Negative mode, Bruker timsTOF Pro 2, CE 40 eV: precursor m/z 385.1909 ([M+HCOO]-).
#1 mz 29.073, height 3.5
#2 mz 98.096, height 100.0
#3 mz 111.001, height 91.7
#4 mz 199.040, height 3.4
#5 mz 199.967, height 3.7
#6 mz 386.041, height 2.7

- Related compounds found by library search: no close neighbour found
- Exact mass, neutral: 340.1933
- Formula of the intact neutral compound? C16H28N4O2S
- Which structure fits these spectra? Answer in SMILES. COC(CNC(=O)NC1CCN(c2nccs2)CC1)C(C)(C)C
